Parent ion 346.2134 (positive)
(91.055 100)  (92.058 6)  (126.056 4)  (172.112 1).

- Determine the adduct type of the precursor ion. [M+H]+
- Chemical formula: C19H27N3O3
- Inferred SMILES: CNC(=O)C1(C(=O)N(C)CC2(O)CCN(Cc3ccccc3)C2)CC1
- Which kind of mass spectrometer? Bruker timsTOF Pro 2
- Energy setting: 60 eV
- CCS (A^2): 179.5
